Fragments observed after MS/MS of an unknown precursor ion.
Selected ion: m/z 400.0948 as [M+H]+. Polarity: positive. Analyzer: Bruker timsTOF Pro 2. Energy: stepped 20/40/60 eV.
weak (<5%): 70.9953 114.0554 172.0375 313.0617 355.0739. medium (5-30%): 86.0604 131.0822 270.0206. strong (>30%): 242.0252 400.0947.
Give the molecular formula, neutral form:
C17H16F3N3O3S
In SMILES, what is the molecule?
c1c(-c2nc(CC(=O)N3CCOC(C(N)=O)C3)cs2)cccc1C(F)(F)F
